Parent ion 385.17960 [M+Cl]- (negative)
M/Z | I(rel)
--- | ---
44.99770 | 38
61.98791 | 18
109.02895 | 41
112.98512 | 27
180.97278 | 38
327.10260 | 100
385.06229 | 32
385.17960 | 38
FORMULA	C21H26N4O
PRECURSOR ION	C21H26ClN4O-
NAME	1-(4,5,6,7-tetrahydro-1H-1,3-benzodiazol-5-yl)-3-{tricyclo[8.2.1.0,3,8]trideca-3,5,7-trien-13-yl}urea
SMILES	O=C(NC1CCc2nc[nH]c2C1)NC1C2CCC1Cc1ccccc1C2
INSTRUMENT	Orbitrap ID-X
COLLISION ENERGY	NCE 15%
